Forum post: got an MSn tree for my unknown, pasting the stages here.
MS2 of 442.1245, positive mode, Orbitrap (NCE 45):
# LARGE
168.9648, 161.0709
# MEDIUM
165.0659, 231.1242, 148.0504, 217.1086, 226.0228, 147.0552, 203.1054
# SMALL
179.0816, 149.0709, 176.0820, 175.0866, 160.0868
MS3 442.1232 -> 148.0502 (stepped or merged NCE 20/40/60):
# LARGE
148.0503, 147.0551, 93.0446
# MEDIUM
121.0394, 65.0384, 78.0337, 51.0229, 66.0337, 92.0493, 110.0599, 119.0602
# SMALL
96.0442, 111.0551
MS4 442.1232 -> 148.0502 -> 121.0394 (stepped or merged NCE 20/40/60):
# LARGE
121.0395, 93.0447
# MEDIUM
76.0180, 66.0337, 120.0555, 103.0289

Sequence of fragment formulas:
C21H25BrN5O+ -(C14H19BrN2)-> C7H6N3O+ -(CHN)-> C6H5N2O+
How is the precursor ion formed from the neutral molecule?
[M+H]+
Proposed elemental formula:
C21H24BrN5O
Connectivity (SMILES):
CCc1noc(-c2cccnc2N2CCCN(Cc3ccc(Br)cc3)CC2)n1
Compound:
1-[(4-BROMOPHENYL)METHYL]-4-[3-(3-ETHYL-1,2,4-OXADIAZOL-5-YL)PYRIDIN-2-YL]-1,4-DIAZEPANE
